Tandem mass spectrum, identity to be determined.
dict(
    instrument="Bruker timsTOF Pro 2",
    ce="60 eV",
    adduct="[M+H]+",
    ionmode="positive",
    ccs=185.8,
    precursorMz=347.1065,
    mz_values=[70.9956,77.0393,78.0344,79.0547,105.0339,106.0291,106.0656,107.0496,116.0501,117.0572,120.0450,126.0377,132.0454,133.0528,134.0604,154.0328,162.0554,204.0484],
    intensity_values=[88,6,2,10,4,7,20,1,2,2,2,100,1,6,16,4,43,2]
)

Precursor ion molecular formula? C17H19N2O4S+. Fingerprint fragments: 105.0339 = benzoyl, 77.0393 = phenyl. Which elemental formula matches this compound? C17H18N2O4S. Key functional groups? ester, amide, methoxy, benzene ring, thiazole. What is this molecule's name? methyl 4-[2-(2-ethyl-1,3-thiazol-4-yl)acetyl]-3,4-dihydro-2H-1,4-benzoxazine-8-carboxylate. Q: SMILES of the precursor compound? CCc1nc(CC(=O)N2CCOc3c(C(=O)OC)cccc32)cs1.
